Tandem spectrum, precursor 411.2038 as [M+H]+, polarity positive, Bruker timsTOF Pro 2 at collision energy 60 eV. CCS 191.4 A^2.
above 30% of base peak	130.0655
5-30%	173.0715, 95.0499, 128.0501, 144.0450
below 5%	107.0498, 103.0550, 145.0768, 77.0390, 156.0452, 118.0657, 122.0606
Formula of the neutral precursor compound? C22H26N4O4
Which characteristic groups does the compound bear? amide, tertiary amine, benzene ring, indole, morpholine, furan
In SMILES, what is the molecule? Cc1ccc(C(CNC(=O)Cn2cc(C(N)=O)c3ccccc32)N2CCOCC2)o1
Proper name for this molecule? 1-({[2-(5-methylfuran-2-yl)-2-(morpholin-4-yl)ethyl]carbamoyl}methyl)-1H-indole-3-carboxamide
